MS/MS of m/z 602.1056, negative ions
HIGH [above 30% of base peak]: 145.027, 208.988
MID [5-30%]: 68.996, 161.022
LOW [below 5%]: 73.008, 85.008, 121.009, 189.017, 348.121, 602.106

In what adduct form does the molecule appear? [M-H]-
Monoisotopic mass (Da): 603.1150
What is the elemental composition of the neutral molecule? C27H23F6NO6S
Fragment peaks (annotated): 208.988 C7H4F3O2S-, 161.022 C7H4F3O-, 145.027 C7H4F3-, 68.996 CF3-
Propose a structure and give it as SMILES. CC(C)(CC1CN(S(=O)(=O)c2cccc(C(F)(F)F)c2)c2cc(-c3cc(F)cc(OC(F)F)c3)ccc2O1)C(=O)O
Record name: Cintirorgon
Which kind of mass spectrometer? Orbitrap ID-X, MSn scans merged into one pseudo-MS2
Energy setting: NCE 20/30/40/60 merged
